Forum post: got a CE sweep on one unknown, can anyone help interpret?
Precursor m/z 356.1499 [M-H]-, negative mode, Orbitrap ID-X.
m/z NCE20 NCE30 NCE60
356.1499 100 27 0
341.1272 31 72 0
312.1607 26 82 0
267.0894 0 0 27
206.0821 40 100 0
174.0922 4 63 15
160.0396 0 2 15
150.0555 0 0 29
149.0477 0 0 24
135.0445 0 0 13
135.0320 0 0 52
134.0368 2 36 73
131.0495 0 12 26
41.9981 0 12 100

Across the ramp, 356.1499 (C20H22NO5-) is the base peak at the low end and 41.9981 (CNO-) at the high end.
- What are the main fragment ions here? 341.1272 C19H19NO5-, 312.1607 C19H22NO3-, 206.0821 C11H12NO3-, 174.0922 C11H12NO-, 135.0445 C8H7O2-, 134.0368 C8H6O2-, 131.0495 C9H7O-, 41.9981 CNO-
- From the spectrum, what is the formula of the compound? C20H23NO5
- Assigned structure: COc1ccc(OC)c(C(C)NC(=O)CCc2ccc(C(=O)O)cc2)c1
